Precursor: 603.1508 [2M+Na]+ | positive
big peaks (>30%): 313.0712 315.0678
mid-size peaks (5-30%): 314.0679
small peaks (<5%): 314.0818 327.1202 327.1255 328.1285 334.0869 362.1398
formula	C15H15ClN2O2
fragments	313.0712 C15H15ClN2NaO2+
instrument	Bruker timsTOF Pro 2
collision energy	20 eV
ccs	257.3
